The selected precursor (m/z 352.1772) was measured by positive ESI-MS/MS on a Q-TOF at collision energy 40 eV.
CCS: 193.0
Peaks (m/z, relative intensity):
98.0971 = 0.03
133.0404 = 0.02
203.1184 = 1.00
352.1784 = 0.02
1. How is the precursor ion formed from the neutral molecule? [M+H]+
2. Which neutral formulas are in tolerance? C19H21N5O2 (+1.1 ppm), C11H22F5N5O2 (+1.6 ppm), C18H25NO6 (+4.9 ppm), C13H23F2N5O4 (-5.4 ppm); 41 CHNOPSFCl formulas within 10 ppm
3. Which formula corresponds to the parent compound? C19H21N5O2
4. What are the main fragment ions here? 203.1184 C12H15N2O+; 98.0971 C6H12N+
5. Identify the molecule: 1-[6-(4-methylpiperidin-1-yl)pyridine-3-carbonyl]-1H,2H,3H,4H-pyrido[3,4-b]pyrazin-3-one
6. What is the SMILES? CC1CCN(c2ccc(C(=O)N3CC(=O)Nc4cnccc43)cn2)CC1
